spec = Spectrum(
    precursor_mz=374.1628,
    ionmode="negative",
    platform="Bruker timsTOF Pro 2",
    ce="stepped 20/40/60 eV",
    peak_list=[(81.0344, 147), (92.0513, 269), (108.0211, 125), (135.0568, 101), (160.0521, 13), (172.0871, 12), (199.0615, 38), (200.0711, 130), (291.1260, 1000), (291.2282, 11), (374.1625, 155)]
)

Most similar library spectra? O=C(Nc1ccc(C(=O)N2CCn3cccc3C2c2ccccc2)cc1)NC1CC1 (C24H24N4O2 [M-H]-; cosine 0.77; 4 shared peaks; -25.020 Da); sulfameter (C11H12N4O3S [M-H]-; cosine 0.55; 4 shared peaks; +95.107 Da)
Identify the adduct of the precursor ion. [M-H]-
Which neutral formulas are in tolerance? C15H27Cl2N7 (-1.1 ppm), C21H21N5O2 (+1.5 ppm), C19H26N3O3P (-2.9 ppm), C11H28ClFN7O2P (-3.7 ppm), C16H19F2N9 (-8.2 ppm); 71 CHNOPSFCl formulas within 10 ppm
Formula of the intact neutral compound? C21H21N5O2
Label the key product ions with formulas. 291.1260 C17H15N4O-, 199.0615 C10H7N4O-, 135.0568 C7H7N2O-, 108.0211 C4H2N3O-, 92.0513 C6H6N-
Substructure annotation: amide, urea, benzene ring, pyrazole
Structure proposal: O=C(Nc1ccc(C(=O)Nc2ccn(Cc3ccccc3)n2)cc1)NC1CC1
